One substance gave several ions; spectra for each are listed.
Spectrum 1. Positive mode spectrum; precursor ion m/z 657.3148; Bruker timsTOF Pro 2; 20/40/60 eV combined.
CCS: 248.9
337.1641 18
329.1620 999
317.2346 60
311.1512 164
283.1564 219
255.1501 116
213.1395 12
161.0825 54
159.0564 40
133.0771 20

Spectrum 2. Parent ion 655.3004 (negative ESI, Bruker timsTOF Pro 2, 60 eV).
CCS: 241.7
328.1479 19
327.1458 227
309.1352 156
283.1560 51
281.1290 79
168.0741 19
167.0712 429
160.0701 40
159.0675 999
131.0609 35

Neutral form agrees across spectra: 328.1538 from 657.3148 as [2M+H]+; 328.1538 from 655.3004 as [2M-H]-.
Q: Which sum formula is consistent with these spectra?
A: C17H20N4O3
Q: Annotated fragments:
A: from the [2M+H]+ precursor, 329.1620 C17H21N4O3+, 311.1512 C17H19N4O2+, 283.1564 C16H19N4O+, 161.0825 C8H9N4+
Q: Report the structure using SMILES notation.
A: C1CCCCC1(CC(=O)Nc1cccc(-n2ccnn2)c1)C(=O)O
